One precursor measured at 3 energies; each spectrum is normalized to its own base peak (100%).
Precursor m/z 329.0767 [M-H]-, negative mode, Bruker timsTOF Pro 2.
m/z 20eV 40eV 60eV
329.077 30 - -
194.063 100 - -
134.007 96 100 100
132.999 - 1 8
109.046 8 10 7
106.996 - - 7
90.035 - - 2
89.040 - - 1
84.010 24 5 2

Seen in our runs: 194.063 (C10H9FNO2-) tops the low-energy scan, 134.007 (C7H4NS-) tops the high-energy scan.
Q: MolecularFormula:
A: C17H15FN2O2S
Q: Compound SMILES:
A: O=C(NC(CO)Cc1cccc(F)c1)c1snc2ccccc12
